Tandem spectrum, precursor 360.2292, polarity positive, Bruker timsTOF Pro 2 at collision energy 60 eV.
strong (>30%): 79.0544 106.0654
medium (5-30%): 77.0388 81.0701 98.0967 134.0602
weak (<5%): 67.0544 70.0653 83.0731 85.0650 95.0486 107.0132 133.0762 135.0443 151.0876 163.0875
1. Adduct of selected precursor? [M+H]+
2. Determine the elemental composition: C20H29N3O3
3. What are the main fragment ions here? 106.0654 C7H8N+; 98.0967 C6H12N+; 81.0701 C6H9+; 79.0544 C6H7+; 77.0388 C6H5+
4. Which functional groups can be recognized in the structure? amide, alcohol, pyridine, pyrrolidine
5. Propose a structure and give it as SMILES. C1(C(=O)NC2CCN(C(=O)c3cccc(CC)n3)C2(C)C)CC1C(C)O
